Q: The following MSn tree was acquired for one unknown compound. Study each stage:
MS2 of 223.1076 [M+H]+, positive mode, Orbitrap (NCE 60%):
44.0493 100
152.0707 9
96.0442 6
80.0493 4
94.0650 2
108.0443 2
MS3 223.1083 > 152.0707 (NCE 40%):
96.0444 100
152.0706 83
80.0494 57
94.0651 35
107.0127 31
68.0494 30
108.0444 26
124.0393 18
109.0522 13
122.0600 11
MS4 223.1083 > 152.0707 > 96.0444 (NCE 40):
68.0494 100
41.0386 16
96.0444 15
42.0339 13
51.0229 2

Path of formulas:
C11H15N2O3+ -(C3H5NO)-> C8H10NO2+ -(C3H4O)-> C5H6NO+
FORMULA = C11H14N2O3
SMILES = CNCC(=O)Nc1ccc2c(c1)OCCO2
